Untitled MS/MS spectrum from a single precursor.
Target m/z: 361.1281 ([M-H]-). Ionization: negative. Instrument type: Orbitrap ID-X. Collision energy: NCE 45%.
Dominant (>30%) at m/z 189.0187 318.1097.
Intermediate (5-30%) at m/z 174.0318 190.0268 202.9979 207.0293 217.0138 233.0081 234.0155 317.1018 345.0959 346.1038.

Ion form [M-H]-; neutral M computed as 361.1281 + 1.0073 = 362.1354.
Exam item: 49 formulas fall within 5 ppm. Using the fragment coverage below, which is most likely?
C11H25F2N4O3PS +0.2 ppm, 84%
C10H21F3N6O3S +1.6 ppm, 84%
C13H29ClFN2O2PS -1.7 ppm, 69%
C17H24F2O4S -2.7 ppm, 75%
C19H22O7 -3.2 ppm, 100%
Top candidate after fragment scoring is C19H22O7 at -3.2 ppm with RDBE 9.
Fragments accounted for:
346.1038 C18H18O7-, loss of a methyl radical (CH3)
345.0959 C18H17O7-, loss of CH4
318.1097 C17H18O6-, loss of C2H3O
317.1018 C17H17O6-, loss of C2H4O
217.0138 C11H5O5-, loss of C8H16O2
189.0187 C10H5O4-, loss of C9H16O3
174.0318 C10H6O3-, loss of C9H15O4
The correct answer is CU-CPT22, C19H22O7, SMILES CCCCCCOC(=O)c1cc(=O)c(O)c2c(O)c(O)c(OC)cc2c1.
